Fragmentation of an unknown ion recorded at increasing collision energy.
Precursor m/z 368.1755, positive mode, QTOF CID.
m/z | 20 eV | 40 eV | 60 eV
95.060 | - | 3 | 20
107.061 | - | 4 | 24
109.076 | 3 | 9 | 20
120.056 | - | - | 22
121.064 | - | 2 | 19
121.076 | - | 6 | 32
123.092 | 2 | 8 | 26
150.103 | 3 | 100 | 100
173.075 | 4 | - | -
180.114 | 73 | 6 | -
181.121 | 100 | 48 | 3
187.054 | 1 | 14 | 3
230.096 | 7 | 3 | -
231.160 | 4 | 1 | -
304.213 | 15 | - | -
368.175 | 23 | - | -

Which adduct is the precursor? [M+H]+. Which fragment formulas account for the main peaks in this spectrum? 180.114 C9H14N3O+; 150.103 C8H12N3+; 123.092 C7H11N2+; 121.076 C7H9N2+; 120.056 C6H6N3+; 109.076 C6H9N2+; 107.061 C6H7N2+; 95.060 C5H7N2+. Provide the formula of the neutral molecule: C16H25N5O3S. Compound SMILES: CCn1cc(C2CN(S(=O)(=O)c3cn(CC(C)C)cn3)CCO2)cn1.
